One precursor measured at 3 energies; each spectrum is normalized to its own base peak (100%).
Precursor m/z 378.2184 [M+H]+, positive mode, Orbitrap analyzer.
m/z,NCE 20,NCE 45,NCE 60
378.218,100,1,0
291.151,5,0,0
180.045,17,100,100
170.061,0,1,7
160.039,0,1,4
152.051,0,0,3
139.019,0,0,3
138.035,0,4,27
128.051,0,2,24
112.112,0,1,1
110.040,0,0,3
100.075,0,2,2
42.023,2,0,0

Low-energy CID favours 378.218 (C20H29FN3O3+), whereas high-energy CID favours 180.045 (C9H7FNO2+).
- Formula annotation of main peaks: 180.045 C9H7FNO2+, 138.035 C7H5FNO+
- Composition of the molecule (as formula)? C20H28FN3O3
- Annotation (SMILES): CC(=O)Nc1cc(C(=O)N2CCC(CCN3CCOCC3)CC2)ccc1F
